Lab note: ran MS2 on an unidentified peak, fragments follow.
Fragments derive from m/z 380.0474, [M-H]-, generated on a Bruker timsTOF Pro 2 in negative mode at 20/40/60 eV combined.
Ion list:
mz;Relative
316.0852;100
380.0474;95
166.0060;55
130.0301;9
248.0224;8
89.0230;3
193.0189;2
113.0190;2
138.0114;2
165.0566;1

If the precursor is [M-H]-, then M = 380.0474 + 1.0073 = 381.0547 Da.
165 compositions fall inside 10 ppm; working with C16H16ClN3O4S (-0.9 ppm; RDBE 10).
Annotated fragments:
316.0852 C16H15ClN3O2-, loss of sulfur dioxide (O2S)
248.0224 C11H7ClN3O2-, loss of C5H8O2S
Everything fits O=C(c1nn(-c2cccc(Cl)c2)cc1O)N1CC(C2CS(=O)(=O)C2)C1, a C16H16ClN3O4S molecule.
